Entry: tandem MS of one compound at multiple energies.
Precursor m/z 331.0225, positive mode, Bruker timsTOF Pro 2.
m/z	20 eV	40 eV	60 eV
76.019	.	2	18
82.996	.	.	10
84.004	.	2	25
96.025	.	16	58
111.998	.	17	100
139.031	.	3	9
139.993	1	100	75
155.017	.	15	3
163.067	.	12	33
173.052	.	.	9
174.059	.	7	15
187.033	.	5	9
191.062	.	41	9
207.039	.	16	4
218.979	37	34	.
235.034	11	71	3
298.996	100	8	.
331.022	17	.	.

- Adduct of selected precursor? [M+H]+
- What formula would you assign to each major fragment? 298.996 C11H8FN2O3S2+; 218.979 C7H7O4S2+; 96.025 C5H3FN+
- Identify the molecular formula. C12H11FN2O4S2
- Structure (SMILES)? COC(=O)c1scc(C)c1S(=O)(=O)Nc1ncccc1F
